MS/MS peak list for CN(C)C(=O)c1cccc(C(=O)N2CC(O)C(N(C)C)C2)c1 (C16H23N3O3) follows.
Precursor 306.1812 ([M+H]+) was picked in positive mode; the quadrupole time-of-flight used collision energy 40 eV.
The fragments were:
+++, 30-100% at m/z 148.076 / 176.071.
++, 5-30% at m/z 103.019 / 120.082 / 133.029.
+, 0-5% at m/z 91.055 / 105.035.
